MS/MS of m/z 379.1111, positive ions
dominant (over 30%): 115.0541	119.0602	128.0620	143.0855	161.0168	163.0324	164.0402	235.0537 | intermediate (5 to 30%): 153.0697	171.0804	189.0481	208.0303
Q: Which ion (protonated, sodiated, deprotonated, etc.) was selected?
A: [M+H]+
Q: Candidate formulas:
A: C21H18N2O3S (0.0 ppm), C13H19F5N2O3S (+0.4 ppm), C21H16ClFN4 (-2.5 ppm); 78 CHNOPSFCl formulas within 5 ppm
Q: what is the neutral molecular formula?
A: C21H18N2O3S
Q: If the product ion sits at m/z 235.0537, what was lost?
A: C10H8O
Q: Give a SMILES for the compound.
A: O=C(O)Cn1c(SCCOc2cccc3ccccc23)nc2ccccc21
Q: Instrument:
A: Orbitrap ID-X
Q: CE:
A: NCE 60
